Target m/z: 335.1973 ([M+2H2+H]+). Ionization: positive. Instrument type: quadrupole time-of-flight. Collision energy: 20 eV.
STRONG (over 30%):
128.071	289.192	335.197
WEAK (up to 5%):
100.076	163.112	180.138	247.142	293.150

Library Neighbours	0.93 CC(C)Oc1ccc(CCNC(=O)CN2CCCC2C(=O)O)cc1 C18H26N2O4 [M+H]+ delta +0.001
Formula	C18H22N2O4
Smiles	Cc1cccc2c(CCC(=O)N3CCOC(CC(=O)O)C3)c[nH]c12
